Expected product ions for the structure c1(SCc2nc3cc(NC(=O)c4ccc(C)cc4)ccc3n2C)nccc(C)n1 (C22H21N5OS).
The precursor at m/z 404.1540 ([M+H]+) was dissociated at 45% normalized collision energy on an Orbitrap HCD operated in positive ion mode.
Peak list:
119.0490 391 C8H7O+
133.0758 21 C8H9N2+
160.0868 20 C9H10N3+
161.0708 96
250.1336 64 C16H16N3+
264.1130 31 C16H14N3O+
278.1288 999 C17H16N3O+
371.1734 289
